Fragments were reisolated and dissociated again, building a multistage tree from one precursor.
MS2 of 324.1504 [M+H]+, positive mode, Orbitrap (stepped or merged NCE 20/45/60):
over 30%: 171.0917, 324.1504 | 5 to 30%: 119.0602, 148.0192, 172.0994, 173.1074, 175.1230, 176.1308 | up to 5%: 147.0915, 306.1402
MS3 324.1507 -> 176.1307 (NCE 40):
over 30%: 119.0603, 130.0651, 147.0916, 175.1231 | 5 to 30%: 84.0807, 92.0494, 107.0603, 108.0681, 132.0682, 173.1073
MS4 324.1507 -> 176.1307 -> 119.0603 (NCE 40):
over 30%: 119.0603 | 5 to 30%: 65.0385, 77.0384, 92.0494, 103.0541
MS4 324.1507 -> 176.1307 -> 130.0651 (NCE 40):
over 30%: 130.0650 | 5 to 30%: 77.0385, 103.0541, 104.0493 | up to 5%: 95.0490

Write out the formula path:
C19H19FN3O+ -(C8H3FNO)-> C11H16N2+ -(C4H9)-> C7H7N2+
C19H19FN3O+ -(C8H3FNO)-> C11H16N2+ -(C2H8N)-> C9H8N+
Candidate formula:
C19H18FN3O
Tentative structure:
N#Cc1ccc(C(=O)Nc2ccccc2N2CCCCC2)c(F)c1
